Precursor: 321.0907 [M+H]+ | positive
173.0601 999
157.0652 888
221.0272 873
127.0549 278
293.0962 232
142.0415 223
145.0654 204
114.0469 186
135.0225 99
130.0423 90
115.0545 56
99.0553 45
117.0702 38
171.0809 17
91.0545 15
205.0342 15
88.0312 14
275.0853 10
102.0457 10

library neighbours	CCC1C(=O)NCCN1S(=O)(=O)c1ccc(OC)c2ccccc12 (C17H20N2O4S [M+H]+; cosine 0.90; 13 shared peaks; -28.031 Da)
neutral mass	320.0831
formula	C15H16N2O4S
precursor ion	C15H17N2O4S+
fragments	293.0962 C14H17N2O3S+, 221.0272 C11H9O3S+, 157.0652 C11H9O+, 145.0654 C10H9O+, 142.0415 C10H6O+, 135.0225 C3H7N2O2S+, 127.0549 C10H7+, 114.0469 C9H6+
neutral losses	CO (carbon monoxide) to 293.0962
smiles	COc1ccc(S(=O)(=O)N2CCNC(=O)C2)c2ccccc12
instrument	Bruker timsTOF Pro 2
collision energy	stepped 20/40/60 eV
ccs	175.1
